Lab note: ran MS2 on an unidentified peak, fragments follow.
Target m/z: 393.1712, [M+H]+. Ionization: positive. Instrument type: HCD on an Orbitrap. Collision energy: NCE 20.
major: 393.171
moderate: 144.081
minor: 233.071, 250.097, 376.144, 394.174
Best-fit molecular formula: C25H20N4O. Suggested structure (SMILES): O=C(NCCc1c[nH]c2ccccc12)c1cc(-c2cccnc2)nc2ccccc12.
